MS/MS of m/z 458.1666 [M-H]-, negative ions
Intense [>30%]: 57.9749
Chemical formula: C22H26FN5O3S. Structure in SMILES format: CC1CCN(C(=O)C2CCCN(C(=O)c3nnc(C(=O)Nc4ccc(F)cc4)s3)C2)CC1. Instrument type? Orbitrap ID-X. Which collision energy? NCE 60.
